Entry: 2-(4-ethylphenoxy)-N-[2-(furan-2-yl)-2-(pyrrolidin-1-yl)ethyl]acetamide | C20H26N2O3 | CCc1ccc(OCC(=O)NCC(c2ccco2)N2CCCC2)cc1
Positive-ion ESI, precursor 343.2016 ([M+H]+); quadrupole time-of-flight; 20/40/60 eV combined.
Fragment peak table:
<productMz>77.039 79.055 94.065 103.055 105.070 107.050 107.086 122.061 135.081 244.134 272.129 343.203</productMz>
<ab>67 110 47 57 179 50 63 222 228 45 1000 129</ab>
<assignment>"C6H5+" "C6H7+" "C6H8N+" "C8H7+" "C8H9+" "C7H7O+" "C8H11+" "C7H8NO+" "C9H11O+" "C15H18NO2+" "C16H18NO3+" "C20H27N2O3+"</assignment>
Collision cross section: 189.0
